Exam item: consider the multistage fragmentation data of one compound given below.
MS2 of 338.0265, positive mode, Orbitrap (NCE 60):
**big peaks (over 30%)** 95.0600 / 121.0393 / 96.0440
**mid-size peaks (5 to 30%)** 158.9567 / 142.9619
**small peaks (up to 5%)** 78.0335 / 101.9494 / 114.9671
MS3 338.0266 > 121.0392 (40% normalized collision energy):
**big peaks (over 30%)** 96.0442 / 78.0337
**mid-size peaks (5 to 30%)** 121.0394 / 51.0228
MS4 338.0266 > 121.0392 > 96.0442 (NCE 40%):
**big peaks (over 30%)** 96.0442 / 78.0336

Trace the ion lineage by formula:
C13H12N3O4S2+ -(C7H7NO3S2)-> C6H5N2O+
1. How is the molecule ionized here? [M+H]+
2. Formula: C13H11N3O4S2
3. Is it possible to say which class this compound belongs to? Carboxylic acids and derivatives / Amino acids, peptides, and analogues
4. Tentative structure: CN1C(C(=O)Nc2ccccn2)=C(O)c2sccc2S1(=O)=O
5. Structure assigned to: tenoxicam
